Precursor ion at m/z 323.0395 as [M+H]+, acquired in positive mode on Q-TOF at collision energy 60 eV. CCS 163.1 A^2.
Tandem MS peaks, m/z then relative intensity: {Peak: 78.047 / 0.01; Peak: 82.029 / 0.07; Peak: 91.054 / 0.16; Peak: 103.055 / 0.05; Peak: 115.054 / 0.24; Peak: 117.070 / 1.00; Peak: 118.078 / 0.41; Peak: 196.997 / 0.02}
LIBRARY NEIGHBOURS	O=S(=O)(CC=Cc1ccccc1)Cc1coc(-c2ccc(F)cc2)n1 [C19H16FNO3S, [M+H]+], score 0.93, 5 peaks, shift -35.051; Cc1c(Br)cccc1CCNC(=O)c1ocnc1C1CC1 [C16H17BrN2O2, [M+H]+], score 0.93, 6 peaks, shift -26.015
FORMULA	C14H15BrN2O2
SMILES	Cc1c(Br)cccc1CCNC(=O)Cc1ccon1
NAME	N-[2-(3-bromo-2-methylphenyl)ethyl]-2-(1,2-oxazol-3-yl)acetamide
